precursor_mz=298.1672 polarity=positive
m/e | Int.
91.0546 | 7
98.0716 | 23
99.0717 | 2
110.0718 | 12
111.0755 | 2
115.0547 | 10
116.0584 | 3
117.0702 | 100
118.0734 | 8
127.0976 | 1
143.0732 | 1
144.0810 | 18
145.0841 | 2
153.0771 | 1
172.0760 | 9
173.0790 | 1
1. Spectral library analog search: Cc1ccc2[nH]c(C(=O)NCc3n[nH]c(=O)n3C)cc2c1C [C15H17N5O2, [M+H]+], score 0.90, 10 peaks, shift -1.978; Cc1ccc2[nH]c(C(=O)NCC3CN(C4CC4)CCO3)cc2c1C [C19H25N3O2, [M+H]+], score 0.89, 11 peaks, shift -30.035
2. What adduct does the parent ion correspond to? [M+H]+
3. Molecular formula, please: C16H19N5O
4. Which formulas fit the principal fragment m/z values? 172.0760 C11H10NO+, 144.0810 C10H10N+, 115.0547 C9H7+, 110.0718 C5H8N3+, 98.0716 C4H8N3+
5. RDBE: 10
6. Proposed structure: Cc1ccc2[nH]c(C(=O)NCc3nnc(C)n3C)cc2c1C
7. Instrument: Bruker timsTOF Pro 2
8. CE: 60 eV
